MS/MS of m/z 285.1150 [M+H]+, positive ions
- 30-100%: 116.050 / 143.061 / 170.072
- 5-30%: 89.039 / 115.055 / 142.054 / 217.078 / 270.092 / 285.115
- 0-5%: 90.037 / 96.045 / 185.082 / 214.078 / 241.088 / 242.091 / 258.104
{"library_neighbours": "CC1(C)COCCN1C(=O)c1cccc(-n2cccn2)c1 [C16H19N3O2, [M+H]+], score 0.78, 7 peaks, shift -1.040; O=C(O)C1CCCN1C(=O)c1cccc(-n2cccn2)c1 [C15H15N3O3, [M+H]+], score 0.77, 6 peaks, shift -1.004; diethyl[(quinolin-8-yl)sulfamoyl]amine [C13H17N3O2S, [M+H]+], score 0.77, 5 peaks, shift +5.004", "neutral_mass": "284.1073", "candidate_formulas": "C15H13FN4O (+1.4 ppm), C7H17FN6O3S (+3.6 ppm), C9H15F3N4O3 (-6.7 ppm), C8H10F2N10 (+6.8 ppm), C9H18ClFN4O3 (+9.1 ppm); 30 CHNOPSFCl formulas within 10 ppm", "formula": "C15H13FN4O", "precursor_ion": "C15H14FN4O+", "fragments": "270.092 C14H11FN4O+, 143.061 C9H7N2+, 142.054 C6H7FN2O+", "name": "4-ethyl-5-fluoro-6-[4-(1H-pyrazol-1-yl)phenoxy]pyrimidine", "smiles": "CCc1ncnc(Oc2ccc(-n3cccn3)cc2)c1F", "instrument": "Bruker timsTOF Pro 2", "collision_energy": "40 eV", "ccs": "171.7"}
